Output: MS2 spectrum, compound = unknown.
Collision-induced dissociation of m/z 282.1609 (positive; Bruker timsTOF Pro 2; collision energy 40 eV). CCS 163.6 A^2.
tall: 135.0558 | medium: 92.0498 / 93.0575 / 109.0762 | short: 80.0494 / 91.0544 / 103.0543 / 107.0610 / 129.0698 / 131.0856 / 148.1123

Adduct [M+H]+ -> M = 282.1609 - 1.0073 = 281.1536 Da
We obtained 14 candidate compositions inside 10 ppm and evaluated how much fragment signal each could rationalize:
C14H20FN3O2 -1.2 ppm, 100%
C17H19N3O +2.9 ppm, 100%
C14H23N3OS -9.1 ppm, 100%
Tie-break: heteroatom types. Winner C17H19N3O (+2.9 ppm, RDBE 10); runner-up C14H20FN3O2 needs more element kinds.
Breaking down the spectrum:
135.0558 C7H7N2O+, loss of C10H13N
131.0856 C10H11+, loss of C7H9N3O
109.0762 C6H9N2+, loss of C11H11NO
103.0543 C8H7+, loss of C9H13N3O
93.0575 C6H7N+, loss of C11H13N2O
92.0498 C6H6N+, loss of C11H14N2O
91.0544 C7H7+, loss of C10H13N3O
Compound: 3-[(1-phenylcyclopropyl)methyl]-1-[(pyridin-3-yl)methyl]urea. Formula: C17H19N3O. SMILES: O=C(NCc1cccnc1)NCC1(c2ccccc2)CC1.
